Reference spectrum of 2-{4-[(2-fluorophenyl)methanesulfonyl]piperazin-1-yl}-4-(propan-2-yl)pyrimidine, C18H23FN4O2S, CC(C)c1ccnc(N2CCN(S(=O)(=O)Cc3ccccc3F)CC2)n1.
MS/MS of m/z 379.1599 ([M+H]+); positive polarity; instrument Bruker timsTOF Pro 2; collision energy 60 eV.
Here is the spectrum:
109.0456 999 C7H6F+
138.1038 160
83.0300 122
164.1196 59
123.0800 44
150.1036 40
149.0957 28
122.0724 21
148.0880 21
